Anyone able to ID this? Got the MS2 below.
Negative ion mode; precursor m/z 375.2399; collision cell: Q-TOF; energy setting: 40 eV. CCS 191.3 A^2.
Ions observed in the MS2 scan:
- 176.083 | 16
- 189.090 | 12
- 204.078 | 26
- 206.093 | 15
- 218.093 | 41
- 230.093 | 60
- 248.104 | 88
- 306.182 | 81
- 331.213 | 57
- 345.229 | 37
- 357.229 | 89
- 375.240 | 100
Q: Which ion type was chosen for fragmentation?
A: [M-H]-
Q: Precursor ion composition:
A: C20H31N4O3-
Q: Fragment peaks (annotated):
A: 357.229 C20H29N4O2-, 331.213 C18H27N4O2-, 306.182 C16H24N3O3-, 248.104 C12H14N3O3-, 230.093 C12H12N3O2-
Q: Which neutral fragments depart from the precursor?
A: H2O (water) to 357.229
Q: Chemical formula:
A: C20H32N4O3
Q: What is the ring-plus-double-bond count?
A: 7
Q: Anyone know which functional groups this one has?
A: amide, aniline nitrogen, morpholine, pyrimidine
Q: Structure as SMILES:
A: CCC1CCCN(C(=O)CCc2c(C)nc(N3CCOCC3)[nH]c2=O)CC1
